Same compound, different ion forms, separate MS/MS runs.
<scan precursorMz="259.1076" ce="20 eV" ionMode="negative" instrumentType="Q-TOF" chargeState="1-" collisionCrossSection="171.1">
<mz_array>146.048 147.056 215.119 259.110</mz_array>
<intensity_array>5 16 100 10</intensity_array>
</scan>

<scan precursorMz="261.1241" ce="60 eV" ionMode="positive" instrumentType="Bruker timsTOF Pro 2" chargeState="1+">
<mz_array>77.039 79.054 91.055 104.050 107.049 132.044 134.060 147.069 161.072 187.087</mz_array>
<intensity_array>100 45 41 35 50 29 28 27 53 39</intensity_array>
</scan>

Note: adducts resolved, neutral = 260.1149 from 259.1076 as [M-H]-, 260.1168 from 261.1241 as [M+H]+.
Chemical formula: C14H16N2O3
What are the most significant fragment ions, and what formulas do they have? from the [M-H]- precursor, 215.119 C13H15N2O-; 147.056 C8H7N2O-; 146.048 C8H6N2O-
Which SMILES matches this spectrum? Cc1ccc2oc(N3CCCC(C(=O)O)C3)nc2c1
